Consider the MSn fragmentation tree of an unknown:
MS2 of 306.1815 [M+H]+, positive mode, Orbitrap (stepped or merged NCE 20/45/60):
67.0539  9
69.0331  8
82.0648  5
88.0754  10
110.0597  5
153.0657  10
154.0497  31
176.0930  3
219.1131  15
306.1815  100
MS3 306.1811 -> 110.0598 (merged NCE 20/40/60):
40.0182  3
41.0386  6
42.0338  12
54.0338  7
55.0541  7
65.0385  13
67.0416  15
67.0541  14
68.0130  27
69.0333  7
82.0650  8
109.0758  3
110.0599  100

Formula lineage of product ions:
C16H24N3O3+ -(C10H16N2O2)-> C6H8NO+
{"formula": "C16H23N3O3", "smiles": "O=C(NCC1(N2CCOCC2)CCC1)c1cc(C2CC2)on1"}
